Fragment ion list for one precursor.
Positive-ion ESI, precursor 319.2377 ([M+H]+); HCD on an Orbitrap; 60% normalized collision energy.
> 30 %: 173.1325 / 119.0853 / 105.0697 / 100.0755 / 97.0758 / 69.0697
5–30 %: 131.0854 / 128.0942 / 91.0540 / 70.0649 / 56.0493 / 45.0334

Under [M+H]+, neutral M equals 319.2377 - 1.0073 = 318.2304 Da.
The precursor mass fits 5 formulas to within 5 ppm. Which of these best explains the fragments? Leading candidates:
C19H30N2O2 -1.0 ppm, 100%
C12H27FN8O +3.9 ppm, 73%
C16H31FN2O3 -4.5 ppm, 57%
The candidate C19H30N2O2 wins on explained fragment intensity; error -1.0 ppm, RDBE 6.
Top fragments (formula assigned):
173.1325 C13H17+, loss of C6H14N2O2
128.0942 C6H12N2O+, loss of C13H19O
119.0853 C9H11+, loss of C10H20N2O2
105.0697 C8H9+, loss of C11H22N2O2
100.0755 C5H10NO+, loss of C14H21NO
97.0758 C5H9N2+, loss of C14H22O2
69.0697 C5H9+, loss of C14H22N2O2
Structure: OCCN1CCN(CC(O)c2ccc(C3CCCC3)cc2)CC1 (C19H30N2O2).
